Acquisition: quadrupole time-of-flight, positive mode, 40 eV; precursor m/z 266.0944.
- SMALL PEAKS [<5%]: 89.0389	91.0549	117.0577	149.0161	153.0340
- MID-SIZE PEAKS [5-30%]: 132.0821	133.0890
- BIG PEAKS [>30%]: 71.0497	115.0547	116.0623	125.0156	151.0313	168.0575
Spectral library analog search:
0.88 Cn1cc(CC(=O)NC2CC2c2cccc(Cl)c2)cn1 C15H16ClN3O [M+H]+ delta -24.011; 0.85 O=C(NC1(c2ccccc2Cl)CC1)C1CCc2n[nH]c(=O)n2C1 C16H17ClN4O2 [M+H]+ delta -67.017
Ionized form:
[M+H]+
Enter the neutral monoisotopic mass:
265.0870
Candidate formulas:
C14H16ClNO2 (+0.6 ppm), C10H14F3N3S (+4.0 ppm), C10H9F2N7 (-6.1 ppm), C7H13ClFN7O (+6.4 ppm), C7H12F5N3O2 (+8.1 ppm); 24 CHNOPSFCl formulas within 10 ppm
Formula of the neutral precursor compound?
C14H16ClNO2
What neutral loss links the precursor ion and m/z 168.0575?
C5H6O2
Which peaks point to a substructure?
125.0156 = chlorobenzyl
Please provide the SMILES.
O=C(NC1CC1c1cccc(Cl)c1)C1CCCO1
Which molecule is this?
N-[(1R,2S)-2-(3-chlorophenyl)cyclopropyl]oxolane-2-carboxamide
